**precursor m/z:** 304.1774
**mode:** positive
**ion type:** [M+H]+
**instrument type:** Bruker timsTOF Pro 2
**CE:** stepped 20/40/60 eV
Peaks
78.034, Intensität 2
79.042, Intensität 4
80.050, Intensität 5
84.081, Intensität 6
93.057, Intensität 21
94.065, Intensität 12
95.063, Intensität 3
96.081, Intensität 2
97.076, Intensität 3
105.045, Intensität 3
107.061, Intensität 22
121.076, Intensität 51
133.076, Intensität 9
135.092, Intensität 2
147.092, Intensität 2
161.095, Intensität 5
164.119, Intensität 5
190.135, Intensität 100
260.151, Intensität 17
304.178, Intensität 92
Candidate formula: C15H21N5O2. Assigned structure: C1CN(C(C)c2nc(COC)no2)CCN1c1ccncc1.
